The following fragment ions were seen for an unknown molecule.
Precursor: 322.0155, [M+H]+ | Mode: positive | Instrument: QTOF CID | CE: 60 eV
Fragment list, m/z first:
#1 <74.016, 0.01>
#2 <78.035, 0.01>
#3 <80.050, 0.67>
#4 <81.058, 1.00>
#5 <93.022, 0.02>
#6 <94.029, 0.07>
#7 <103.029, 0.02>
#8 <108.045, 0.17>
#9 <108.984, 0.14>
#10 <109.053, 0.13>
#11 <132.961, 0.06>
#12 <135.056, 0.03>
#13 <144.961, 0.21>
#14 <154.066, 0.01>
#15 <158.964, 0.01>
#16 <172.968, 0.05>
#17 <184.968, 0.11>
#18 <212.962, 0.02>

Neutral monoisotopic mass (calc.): 321.0072. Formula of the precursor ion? C14H10Cl2N3O2+. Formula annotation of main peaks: 184.968 C7H3Cl2N2+, 144.961 C6H3Cl2+, 108.984 C6H2Cl+, 108.045 C6H6NO+, 94.029 C5H4NO+, 81.058 C5H7N+, 80.050 C5H6N+. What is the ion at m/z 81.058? C5H7N+. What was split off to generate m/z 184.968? C7H7NO2. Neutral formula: C14H9Cl2N3O2. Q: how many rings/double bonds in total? 11. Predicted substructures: benzene ring, pyridine, aryl chloride. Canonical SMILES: Cn1c(-c2nc(-c3ccc(Cl)c(Cl)c3)no2)cccc1=O.
